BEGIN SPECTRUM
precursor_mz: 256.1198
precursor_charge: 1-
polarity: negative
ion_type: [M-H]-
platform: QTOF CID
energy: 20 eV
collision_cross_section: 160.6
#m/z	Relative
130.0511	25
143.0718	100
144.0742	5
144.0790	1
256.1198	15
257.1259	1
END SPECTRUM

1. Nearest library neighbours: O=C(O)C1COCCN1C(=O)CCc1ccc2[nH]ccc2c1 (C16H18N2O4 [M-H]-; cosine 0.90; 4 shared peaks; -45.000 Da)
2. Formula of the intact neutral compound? C12H19NO5
3. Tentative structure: O=C(O)C1COCCN1C(=O)CCC1CCCO1
